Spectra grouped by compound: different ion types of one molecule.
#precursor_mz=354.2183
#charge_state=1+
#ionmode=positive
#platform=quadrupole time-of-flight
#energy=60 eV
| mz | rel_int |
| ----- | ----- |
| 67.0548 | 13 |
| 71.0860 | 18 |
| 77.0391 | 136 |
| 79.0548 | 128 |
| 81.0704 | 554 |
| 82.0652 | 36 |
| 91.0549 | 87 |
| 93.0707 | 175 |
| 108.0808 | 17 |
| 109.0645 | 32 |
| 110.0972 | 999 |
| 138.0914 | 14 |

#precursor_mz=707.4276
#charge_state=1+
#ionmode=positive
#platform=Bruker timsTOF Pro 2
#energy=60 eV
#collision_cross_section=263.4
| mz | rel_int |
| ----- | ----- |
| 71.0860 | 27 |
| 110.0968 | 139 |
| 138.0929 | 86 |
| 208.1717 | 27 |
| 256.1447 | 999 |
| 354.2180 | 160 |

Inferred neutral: 353.2110 from 354.2183 as [M+H]+; 353.2102 from 707.4276 as [2M+H]+
Q: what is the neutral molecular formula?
C21H27N3O2
What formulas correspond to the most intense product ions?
from the [2M+H]+ precursor, 354.2180 C21H28N3O2+, 256.1447 C15H18N3O+, 138.0929 C8H12NO+, 110.0968 C7H12N+
Candidate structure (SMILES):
CCC(CC)C(=O)N1CC2CCCC2(c2nc(-c3ccccc3)no2)C1
